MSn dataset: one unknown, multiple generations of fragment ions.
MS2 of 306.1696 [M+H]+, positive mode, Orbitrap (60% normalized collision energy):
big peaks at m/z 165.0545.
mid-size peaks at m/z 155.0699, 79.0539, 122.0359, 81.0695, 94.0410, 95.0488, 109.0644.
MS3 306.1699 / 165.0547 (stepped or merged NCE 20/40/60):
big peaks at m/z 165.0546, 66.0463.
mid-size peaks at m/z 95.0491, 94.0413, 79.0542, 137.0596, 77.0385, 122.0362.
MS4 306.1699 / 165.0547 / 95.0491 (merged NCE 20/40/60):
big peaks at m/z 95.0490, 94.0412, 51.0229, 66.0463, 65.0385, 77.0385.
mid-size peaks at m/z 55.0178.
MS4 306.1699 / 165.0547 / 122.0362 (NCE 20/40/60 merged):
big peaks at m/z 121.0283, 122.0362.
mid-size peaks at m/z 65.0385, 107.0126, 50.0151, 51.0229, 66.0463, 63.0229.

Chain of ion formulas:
C17H24NO4+, minus C8H15NO gives C9H9O3+, minus C3H2O2 gives C6H7O+
C17H24NO4+, minus C8H15NO gives C9H9O3+, minus C2H3O gives C7H6O2+
Best-fit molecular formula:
C17H23NO4
Annotated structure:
COc1ccc(C(=O)N2CCOC3CCCCC32)cc1OC
